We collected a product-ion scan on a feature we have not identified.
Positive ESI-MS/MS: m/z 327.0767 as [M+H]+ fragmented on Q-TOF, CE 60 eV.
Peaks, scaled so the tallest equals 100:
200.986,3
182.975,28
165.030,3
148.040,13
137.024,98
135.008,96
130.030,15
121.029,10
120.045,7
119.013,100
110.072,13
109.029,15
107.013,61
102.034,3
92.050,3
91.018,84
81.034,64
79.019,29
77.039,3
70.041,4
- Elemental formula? C12H14N4O5S
- Chemical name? 2-hydroxy-5-{[3-(1H-1,2,4-triazol-1-yl)propyl]sulfamoyl}benzoic acid
- Annotation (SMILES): O=C(O)c1cc(S(=O)(=O)NCCCn2cncn2)ccc1O
